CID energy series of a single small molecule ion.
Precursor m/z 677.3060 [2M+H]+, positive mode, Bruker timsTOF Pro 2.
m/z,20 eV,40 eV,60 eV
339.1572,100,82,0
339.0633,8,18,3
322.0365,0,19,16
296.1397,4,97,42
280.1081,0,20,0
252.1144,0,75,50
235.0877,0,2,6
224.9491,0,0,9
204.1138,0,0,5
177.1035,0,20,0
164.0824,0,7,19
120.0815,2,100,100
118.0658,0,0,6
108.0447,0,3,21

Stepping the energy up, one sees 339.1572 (C17H19N6O2+) lose its lead to 120.0815 (C8H10N+).
{"fragments": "339.1572 C17H19N6O2+, 120.0815 C8H10N+, 108.0447 C6H6NO+", "formula": "C17H18N6O2", "smiles": "c1ccccc1CC(C(=O)NCc1cccc(=O)[nH]1)n1nnnc1C"}
